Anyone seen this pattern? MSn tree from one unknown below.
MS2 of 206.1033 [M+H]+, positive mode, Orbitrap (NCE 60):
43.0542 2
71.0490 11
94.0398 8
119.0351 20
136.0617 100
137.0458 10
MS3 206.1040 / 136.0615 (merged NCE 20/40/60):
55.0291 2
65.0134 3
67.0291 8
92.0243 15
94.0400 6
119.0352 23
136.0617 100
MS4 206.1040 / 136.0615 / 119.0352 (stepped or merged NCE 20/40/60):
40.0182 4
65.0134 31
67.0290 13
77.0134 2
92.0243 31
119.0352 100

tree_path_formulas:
C9H12N5O+, minus C4H6O gives C5H6N5+, minus H3N gives C5H3N4+
Determine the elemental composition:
C9H11N5O
Connectivity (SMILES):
Nc1ncnc2c1ncn2C1CCCO1
